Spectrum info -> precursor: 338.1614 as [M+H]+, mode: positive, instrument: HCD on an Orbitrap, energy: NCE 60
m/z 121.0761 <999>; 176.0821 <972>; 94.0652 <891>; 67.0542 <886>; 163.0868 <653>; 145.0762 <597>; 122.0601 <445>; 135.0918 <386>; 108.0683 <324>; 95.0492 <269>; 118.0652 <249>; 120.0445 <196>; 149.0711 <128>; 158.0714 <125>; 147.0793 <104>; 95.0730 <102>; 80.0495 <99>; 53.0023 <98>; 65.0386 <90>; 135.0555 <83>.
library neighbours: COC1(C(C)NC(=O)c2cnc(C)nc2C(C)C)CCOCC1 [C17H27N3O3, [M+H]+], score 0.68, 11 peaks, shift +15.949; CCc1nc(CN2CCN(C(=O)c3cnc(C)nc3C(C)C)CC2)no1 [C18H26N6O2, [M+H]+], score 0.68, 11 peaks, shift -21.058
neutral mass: 337.1539
formula: C18H19N5O2
smiles: Cc1ncc(C(=O)Oc2ccc(-c3ncn(C)n3)cc2)c(C(C)C)n1
